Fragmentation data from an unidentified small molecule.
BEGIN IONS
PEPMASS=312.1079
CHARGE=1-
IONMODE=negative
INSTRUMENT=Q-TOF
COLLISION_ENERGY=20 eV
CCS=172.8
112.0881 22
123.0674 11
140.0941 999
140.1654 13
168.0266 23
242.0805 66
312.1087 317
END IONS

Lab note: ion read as [M-H]-, so M = 312.1079 + 1.0073 = 313.1152 Da.
Of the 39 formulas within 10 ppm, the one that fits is C13H14F3N5O (+0.4 ppm, RDBE 8).
Explaining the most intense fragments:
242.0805 C12H11F3NO-, loss of CH2N4
140.0941 C5H10N5-, loss of C8H3F3O
The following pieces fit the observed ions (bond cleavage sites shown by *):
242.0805 *C(CCC)NC(=O)Cc1cc(F)c(F)cc1F
140.0941 *NC(CCC)c1nnn[nH]1
Formula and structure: C13H14F3N5O; CCCC(NC(=O)Cc1cc(F)c(F)cc1F)c1nnn[nH]1
